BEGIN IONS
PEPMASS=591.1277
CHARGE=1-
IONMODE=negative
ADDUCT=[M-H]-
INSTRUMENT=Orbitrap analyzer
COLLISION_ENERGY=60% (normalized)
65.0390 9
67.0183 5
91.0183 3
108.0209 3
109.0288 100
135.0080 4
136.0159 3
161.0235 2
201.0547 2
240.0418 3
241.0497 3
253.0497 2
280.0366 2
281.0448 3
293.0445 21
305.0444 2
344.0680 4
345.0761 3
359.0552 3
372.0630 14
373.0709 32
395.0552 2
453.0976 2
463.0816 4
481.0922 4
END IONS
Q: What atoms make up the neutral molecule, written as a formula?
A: C34H24O10
Q: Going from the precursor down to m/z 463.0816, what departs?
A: C6H8O3
Q: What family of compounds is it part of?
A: Phenylpropanoids and polyketides / 2-arylbenzofuran flavonoids
Q: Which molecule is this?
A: Mulberrofuran q
Q: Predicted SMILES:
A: c1(O)cc(O)ccc1C12Oc3cc(-c4cc5ccc(O)cc5o4)cc(O)c3C3C(=O)C4(C)CC(c5ccc(O)cc5O4)C31O2
